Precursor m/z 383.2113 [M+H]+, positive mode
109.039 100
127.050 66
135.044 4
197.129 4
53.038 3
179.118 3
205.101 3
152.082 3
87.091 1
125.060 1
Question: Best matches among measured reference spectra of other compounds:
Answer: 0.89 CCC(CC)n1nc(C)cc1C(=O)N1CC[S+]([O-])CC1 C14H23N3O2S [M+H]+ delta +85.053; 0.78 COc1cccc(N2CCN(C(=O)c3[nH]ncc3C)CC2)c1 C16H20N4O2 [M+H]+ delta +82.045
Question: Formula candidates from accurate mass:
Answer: C18H30N4O3S (+0.4 ppm), C19H23FN8 (+2.8 ppm), C19H31N2O4P (+4.9 ppm); 29 CHNOPSFCl formulas within 5 ppm
Question: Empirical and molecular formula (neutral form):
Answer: C18H30N4O3S
Question: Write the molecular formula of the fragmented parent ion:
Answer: C18H31N4O3S+
Question: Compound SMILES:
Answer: CCC(CC)n1nc(C(=O)N2CCN(C3CCS(=O)(=O)C3)CC2)cc1C
Question: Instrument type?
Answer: Orbitrap ID-X
Question: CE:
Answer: NCE 60
